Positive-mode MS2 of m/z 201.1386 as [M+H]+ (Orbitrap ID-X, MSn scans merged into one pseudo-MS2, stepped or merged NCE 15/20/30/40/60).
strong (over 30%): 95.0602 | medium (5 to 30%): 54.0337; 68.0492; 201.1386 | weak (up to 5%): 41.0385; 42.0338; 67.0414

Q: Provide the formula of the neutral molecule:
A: C13H16N2
Q: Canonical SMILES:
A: CC(c1cnc[nH]1)c1cccc(C)c1C
